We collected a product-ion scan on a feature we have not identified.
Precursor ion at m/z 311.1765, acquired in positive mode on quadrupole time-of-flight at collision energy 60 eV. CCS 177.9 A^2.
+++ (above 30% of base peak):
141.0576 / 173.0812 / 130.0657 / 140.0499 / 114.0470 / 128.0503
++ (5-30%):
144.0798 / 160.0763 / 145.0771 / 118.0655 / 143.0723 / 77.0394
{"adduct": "[M+H]+", "formula": "C19H22N2O2", "groups": "amide; methoxy; benzene ring; pyridine", "smiles": "COc1cc(CNC(=O)C2CC23CCCC3)c2ccccc2n1"}
